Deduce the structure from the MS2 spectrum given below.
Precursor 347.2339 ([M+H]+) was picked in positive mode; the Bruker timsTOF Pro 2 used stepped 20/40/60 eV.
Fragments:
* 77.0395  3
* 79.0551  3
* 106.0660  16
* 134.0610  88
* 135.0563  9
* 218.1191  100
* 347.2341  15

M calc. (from [M+H]+): 347.2339 - 1.0073 = 346.2266 Da
How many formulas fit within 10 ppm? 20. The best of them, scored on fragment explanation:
C20H30N2O3 +2.8 ppm, 100%
C10H28F2N8O3 +4.0 ppm, 46%
C18H27FN6 -4.3 ppm, 10%
Scoring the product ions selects C20H30N2O3 (mass error +2.8 ppm, RDBE 7).
Going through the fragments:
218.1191 C13H16NO2+, loss of C7H15NO
134.0610 C8H8NO+, loss of C12H23NO2
106.0660 C7H8N+, loss of C13H23NO3
79.0551 C6H7+, loss of C14H24N2O3
Interpreted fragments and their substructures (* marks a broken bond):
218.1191 *C(=O)c1ccc(NC(=O)CC(C)C)c(C)c1
106.0660 *Nc1ccc(*)cc1C
The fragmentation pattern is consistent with Cc1cc(C(=O)NCC(CO)C2CCC2)ccc1NC(=O)CC(C)C, formula C20H30N2O3.
